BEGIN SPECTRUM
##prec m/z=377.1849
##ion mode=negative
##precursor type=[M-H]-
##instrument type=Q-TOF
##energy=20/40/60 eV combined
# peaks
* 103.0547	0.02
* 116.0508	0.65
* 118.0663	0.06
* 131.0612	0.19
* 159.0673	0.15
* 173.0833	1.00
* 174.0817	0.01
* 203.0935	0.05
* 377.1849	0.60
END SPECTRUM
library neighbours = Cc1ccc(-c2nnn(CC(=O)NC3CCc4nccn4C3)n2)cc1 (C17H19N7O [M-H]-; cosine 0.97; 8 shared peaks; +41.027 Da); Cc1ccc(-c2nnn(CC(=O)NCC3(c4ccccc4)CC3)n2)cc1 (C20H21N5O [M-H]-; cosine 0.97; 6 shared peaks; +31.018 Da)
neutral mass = 378.1917
candidate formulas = C19H22N8O (+1.4 ppm), C19H30F3O2P (-3.6 ppm), C9H28F2N10S2 (+3.7 ppm), C14H30F3N2O4P (+7.0 ppm), C13H26F4N4O4 (+8.4 ppm); 64 CHNOPSFCl formulas within 10 ppm
formula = C19H22N8O
precursor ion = C19H21N8O-
fragments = 203.0935 C10H11N4O-, 173.0833 C9H9N4-, 159.0673 C8H7N4-, 131.0612 C8H7N2-
smiles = Cc1ccc(-c2nnn(CC(=O)NC3CCCN(c4cccnn4)C3)n2)cc1
